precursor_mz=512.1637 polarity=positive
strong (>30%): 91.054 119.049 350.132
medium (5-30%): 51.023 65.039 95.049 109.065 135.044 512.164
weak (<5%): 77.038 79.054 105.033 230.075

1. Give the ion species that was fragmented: [M+H]+
2. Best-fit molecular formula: C29H25N3O4S
3. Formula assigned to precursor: C29H26N3O4S+
4. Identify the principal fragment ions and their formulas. 350.132 C20H20N3OS+; 135.044 C8H7O2+; 119.049 C8H7O+; 91.054 C7H7+; 65.039 C5H5+
5. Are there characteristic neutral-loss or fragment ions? 135.044 = methylenedioxybenzyl or methoxybenzoyl; 105.033 = benzoyl; 91.054 = benzyl/tropylium; 77.038 = phenyl
6. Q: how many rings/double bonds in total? 19
7. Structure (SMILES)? Cc1ccccc1C(=O)N1CCc2cc(-c3nc(NC(=O)Cc4ccc5c(c4)OCO5)sc3C)ccc21
8. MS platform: Orbitrap ID-X, MSn scans merged into one pseudo-MS2
9. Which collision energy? stepped or merged NCE 20/40/45/60
